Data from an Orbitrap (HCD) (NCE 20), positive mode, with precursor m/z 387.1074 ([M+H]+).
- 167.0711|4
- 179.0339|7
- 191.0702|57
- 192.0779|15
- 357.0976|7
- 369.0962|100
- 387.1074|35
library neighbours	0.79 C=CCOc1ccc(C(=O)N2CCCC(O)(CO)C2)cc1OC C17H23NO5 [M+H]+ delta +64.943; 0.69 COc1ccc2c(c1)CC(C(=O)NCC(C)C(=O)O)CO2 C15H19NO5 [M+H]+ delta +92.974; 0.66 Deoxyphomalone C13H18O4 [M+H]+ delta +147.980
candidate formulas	C20H18O8 (-0.1 ppm), C14H19N4O7P (+2.6 ppm), C17H19FO9 (-3.1 ppm); 89 CHNOPSFCl formulas within 5 ppm
formula	C20H18O8
class	Lignans, neolignans and related compounds > Coumarinolignans
smiles	COc1cc(C2Oc3cc4oc(=O)ccc4cc3OC2CO)cc(OC)c1O
name	Moluccanin
